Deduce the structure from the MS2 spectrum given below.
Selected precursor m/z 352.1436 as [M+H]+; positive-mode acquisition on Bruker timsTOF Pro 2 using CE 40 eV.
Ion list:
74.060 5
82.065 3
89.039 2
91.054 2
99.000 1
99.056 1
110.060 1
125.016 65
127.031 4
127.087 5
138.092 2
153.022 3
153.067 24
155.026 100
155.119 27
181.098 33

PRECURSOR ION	C17H23ClN3O3+
FRAGMENTS	181.098 C9H13N2O2+, 155.119 C8H15N2O+, 155.026 C8H8ClO+, 153.067 C7H9N2O2+, 125.016 C7H6Cl+
DIAGNOSTIC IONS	125.016 = chlorobenzyl
FORMULA	C17H22ClN3O3
SMILES	COc1cc(Cl)ccc1CNC(=O)N1CC(NC(=O)C2CCC2)C1
